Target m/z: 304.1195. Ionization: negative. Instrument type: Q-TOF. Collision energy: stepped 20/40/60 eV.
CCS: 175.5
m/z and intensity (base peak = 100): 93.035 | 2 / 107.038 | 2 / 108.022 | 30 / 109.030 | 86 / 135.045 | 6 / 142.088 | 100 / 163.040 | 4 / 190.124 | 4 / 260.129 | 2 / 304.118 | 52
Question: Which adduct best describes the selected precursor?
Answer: [M-H]-
Question: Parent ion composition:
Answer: C16H18NO5-
Question: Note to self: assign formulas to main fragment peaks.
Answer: 163.040 C9H7O3-, 142.088 C7H12NO2-, 135.045 C8H7O2-, 109.030 C6H5O2-, 108.022 C6H4O2-
Question: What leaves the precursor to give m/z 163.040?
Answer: C7H11NO2
Question: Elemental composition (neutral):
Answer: C16H19NO5
Question: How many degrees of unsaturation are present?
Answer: 8
Question: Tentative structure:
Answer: C(=O)(O)C1(NC(=O)C2COc3ccccc3O2)CCCCC1
